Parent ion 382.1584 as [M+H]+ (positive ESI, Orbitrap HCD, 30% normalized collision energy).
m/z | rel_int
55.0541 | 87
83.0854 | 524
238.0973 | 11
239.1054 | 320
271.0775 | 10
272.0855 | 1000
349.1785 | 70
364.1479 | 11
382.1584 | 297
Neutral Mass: 381.1511
Formula: C21H23N3O2S
Rdbe: 12
Groups: amide, lactam, benzene ring, pyridine
Smiles: CCN1C(=O)c2cccnc2Sc2cc(NC(=O)C3CCCCC3)ccc21
Name: N-(6-ETHYL-5-OXO-5,6-DIHYDROPYRIDO[2,3-B][1,5]BENZOTHIAZEPIN-9-YL)CYCLOHEXANECARBOXAMIDE
